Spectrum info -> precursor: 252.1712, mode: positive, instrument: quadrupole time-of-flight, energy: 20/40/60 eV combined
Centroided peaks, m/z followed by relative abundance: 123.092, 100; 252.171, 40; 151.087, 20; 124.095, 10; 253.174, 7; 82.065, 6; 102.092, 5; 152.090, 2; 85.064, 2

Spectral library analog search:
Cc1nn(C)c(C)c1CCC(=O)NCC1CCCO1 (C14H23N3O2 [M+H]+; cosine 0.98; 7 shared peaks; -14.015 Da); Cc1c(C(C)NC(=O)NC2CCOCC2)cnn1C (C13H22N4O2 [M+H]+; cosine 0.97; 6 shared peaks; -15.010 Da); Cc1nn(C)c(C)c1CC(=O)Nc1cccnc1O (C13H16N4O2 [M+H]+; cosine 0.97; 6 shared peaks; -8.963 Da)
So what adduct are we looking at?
[M+H]+
Give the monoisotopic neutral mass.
251.1634
MolecularFormula:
C13H21N3O2
Which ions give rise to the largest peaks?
151.087 C8H11N2O+; 123.092 C7H11N2+; 82.065 C5H8N+
Can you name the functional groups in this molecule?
amide, pyrazole
Proposed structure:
Cc1nn(C)c(C)c1CC(=O)NCC1CCCO1
